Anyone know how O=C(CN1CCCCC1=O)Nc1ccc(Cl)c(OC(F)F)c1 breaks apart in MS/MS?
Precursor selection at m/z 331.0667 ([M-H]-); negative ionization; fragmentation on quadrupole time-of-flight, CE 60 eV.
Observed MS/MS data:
Mass: 78.0351,83.0506,88.0192,96.0458,98.0610,113.9981,122.9881,123.9956,132.0075,142.0066,149.9747,150.9835,166.9765,167.9856,171.9977,192.0035
Intensity: 4,3,45,2,9,6,5,86,7,58,5,9,10,100,39,84
annotation: C5H4N-,C5H7O-,C6H2N-,C5H6NO-,C5H8NO-,-,-,C6H3ClN-,C7H2NO2-,C6H5ClNO-,C7HClNO-,C7H2ClNO-,C7H2ClNO2-,C7H3ClNO2-,-,C7H5ClF2NO-
